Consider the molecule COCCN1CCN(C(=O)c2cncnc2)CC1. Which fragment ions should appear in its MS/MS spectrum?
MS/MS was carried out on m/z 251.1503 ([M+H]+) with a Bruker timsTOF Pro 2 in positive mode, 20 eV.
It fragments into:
107.0246=10 C5H3N2O+
112.1007=4 C6H12N2+
143.1185=14 C7H15N2O+
150.0673=5 C7H8N3O+
176.0828=45 C9H10N3O+
207.1132=3
208.1091=27 C10H14N3O2+
219.1244=70 C11H15N4O+
251.1514=100 C12H19N4O2+
Collision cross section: 162.1
